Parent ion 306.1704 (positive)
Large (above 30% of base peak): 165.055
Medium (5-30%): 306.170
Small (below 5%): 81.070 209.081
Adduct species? [M+H]+. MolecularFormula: C17H23NO4. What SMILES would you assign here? COc1ccc(C(=O)N2CCOC3CCCCC32)cc1OC. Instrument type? Orbitrap ID-X. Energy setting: NCE 30%.
